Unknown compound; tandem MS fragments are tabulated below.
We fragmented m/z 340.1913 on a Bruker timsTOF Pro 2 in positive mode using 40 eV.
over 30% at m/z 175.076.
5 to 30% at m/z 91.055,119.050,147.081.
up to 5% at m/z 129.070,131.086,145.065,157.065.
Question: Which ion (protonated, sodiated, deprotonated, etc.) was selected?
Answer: [M+H]+
Question: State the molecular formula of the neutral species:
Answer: C21H25NO3
Question: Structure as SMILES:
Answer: CC(C)(C)c1ccc(O)c(NC(=O)c2cccc(C3CCOC3)c2)c1
